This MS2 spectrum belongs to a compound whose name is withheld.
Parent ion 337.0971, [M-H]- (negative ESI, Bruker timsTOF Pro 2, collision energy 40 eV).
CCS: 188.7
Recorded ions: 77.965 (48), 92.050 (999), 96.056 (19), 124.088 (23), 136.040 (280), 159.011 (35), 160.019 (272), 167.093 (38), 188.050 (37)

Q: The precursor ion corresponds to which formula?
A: C14H17N4O4S-
Q: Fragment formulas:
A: 188.050 C6H10N3O2S-; 160.019 C4H6N3O2S-; 136.040 C7H6NO2-; 92.050 C6H6N-; 77.965 NO2S-
Q: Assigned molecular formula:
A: C14H18N4O4S
Q: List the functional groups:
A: carboxylic acid; sulfonamide; pyridine; imidazole
Q: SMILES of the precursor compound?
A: CCn1cc(S(=O)(=O)NCCc2cccc(C(=O)O)n2)nc1C
